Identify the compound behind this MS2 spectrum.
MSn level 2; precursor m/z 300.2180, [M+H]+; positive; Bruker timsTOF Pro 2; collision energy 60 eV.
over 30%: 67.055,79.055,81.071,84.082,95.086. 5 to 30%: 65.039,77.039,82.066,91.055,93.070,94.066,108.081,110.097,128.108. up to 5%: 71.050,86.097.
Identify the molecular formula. C16H29NO4. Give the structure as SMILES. COCC1CN(C(=O)CC2(O)CCCCC2)CC(C)(C)O1.
